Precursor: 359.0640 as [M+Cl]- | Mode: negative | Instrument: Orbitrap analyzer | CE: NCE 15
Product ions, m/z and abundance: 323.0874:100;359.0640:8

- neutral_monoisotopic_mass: 324.0946
- Anyone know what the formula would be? C13H11F3N6O
- Major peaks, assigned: 323.0874 C13H10F3N6O-
- Determine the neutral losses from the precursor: ClH (hydrogen chloride) to 323.0874
- How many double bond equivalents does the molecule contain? 10
- Which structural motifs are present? amide, pyridine, imidazole, trifluoromethyl
- Compound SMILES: O=C(Cn1ccnc1)NCc1nnc2cc(C(F)(F)F)ccn12
